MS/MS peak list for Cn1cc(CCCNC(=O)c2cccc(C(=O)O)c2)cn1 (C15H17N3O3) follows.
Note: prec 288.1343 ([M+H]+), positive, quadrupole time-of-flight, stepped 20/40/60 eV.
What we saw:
288.135:47 270.124:84 149.025:100 133.029:5 121.077:3 121.029:30 95.061:8 93.035:3
